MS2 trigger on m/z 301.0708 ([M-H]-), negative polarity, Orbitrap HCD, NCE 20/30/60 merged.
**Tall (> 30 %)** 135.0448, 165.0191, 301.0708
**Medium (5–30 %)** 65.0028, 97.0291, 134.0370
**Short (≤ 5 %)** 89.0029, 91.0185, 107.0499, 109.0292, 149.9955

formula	C16H14O6
name	Blumeatin
smiles	COc1cc(O)c2c(c1)OC(c1cc(O)cc(O)c1)CC2=O
